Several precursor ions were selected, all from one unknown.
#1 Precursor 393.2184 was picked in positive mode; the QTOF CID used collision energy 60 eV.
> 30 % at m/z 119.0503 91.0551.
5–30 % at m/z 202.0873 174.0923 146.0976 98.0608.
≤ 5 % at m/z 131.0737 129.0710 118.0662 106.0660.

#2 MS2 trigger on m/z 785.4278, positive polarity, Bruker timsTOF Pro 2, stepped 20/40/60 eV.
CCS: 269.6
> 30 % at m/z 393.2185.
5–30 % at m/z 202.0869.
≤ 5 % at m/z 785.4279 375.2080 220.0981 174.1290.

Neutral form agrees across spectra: 392.2111 from 393.2184 as [M+H]+, 392.2103 from 785.4278 as [2M+H]+.
FORMULA	C24H28N2O3
FRAGMENTS	from the [M+H]+ precursor, 202.0873 C12H12NO2+; 174.0923 C11H12NO+; 119.0503 C8H7O+; 98.0608 C5H8NO+; 91.0551 C7H7+
SMILES	O=C1CCCN1Cc1cccc(C(=O)N2CCC(c3ccccc3)C(CO)C2)c1
